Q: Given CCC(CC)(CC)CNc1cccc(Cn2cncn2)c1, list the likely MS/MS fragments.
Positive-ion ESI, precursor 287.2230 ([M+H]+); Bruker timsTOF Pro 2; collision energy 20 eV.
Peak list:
+++ (over 30%): m/z 218.191 [C15H24N+]
++ (5 to 30%): m/z 106.066 [C7H8N+] / 119.073 [C8H9N+] / 175.099 [C9H11N4+] / 287.224 [C17H27N4+]
